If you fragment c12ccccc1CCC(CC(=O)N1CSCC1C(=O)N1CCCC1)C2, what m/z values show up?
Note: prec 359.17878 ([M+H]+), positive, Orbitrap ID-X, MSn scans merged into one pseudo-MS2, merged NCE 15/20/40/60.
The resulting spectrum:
```text
> 129.06976 (100) (C10H9+)
> 288.10543 (39) (C16H18NO2S+)
> 128.06200 (38) (C10H8+)
> 88.02142 (27) (C3H6NS+)
> 173.09617 (21) (C12H13O+)
> 187.08999 (19) (C8H15N2OS+)
> 260.11041 (7) (C15H18NOS+)
> 72.08061 (6) (C4H10N+)
> 166.06852 (5) (C9H12NS+)
> 127.05422 (4) (C10H7+)
> 84.08061 (4) (C5H10N+)
> 95.04912 (4) (C6H7O+)
```
